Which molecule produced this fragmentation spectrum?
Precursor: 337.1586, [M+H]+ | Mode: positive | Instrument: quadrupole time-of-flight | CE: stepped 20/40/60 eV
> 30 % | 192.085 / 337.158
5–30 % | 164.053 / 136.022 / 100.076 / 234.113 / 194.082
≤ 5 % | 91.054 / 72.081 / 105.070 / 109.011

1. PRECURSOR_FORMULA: C17H25N2O3S+
2. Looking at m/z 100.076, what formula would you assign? C5H10NO+
3. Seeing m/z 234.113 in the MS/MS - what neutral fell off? C4H9NS
4. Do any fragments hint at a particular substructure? 91.054 = benzyl/tropylium
5. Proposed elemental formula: C17H24N2O3S
6. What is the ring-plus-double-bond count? 7
7. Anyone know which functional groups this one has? ester, amide, tertiary amine, thioether, benzene ring
8. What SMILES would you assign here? CCCNC(=O)COC(=O)C(c1ccccc1)N1CCSCC1
